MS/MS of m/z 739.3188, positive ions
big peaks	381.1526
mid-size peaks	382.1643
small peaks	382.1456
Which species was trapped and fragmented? [2M+Na]+. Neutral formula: C18H22N4O4. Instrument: Bruker timsTOF Pro 2. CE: 20 eV. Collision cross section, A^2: 283.0.
